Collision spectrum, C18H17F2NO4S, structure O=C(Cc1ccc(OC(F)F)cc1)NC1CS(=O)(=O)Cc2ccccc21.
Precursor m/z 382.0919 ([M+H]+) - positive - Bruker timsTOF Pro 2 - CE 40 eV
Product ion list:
+++ (> 30 %): [117.0706, 157.0466, 202.0682]
++ (5–30 %): [107.0494, 115.0547]
+ (≤ 5 %): [133.0660, 133.0876, 135.0639, 184.0575, 191.0854]
